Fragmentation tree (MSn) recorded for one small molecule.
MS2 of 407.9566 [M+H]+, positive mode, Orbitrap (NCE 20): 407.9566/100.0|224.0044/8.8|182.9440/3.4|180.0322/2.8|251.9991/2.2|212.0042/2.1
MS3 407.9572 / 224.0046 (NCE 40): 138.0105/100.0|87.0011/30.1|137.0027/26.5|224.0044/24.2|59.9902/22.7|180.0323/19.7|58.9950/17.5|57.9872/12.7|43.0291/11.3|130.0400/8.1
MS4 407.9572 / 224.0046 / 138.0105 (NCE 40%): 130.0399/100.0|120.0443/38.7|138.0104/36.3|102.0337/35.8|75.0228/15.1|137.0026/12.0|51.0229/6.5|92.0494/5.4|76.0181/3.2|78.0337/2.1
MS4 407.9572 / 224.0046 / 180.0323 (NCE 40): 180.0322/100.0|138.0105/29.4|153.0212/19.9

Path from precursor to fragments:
C16H12BrClN3OS+, minus C7H5BrO gives C9H7ClN3S+, minus CS gives C8H7ClN3+
Q: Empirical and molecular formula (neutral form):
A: C16H11BrClN3OS
Q: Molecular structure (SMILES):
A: O=C(CSc1n[nH]c(-c2ccccc2Cl)n1)c1ccc(Br)cc1
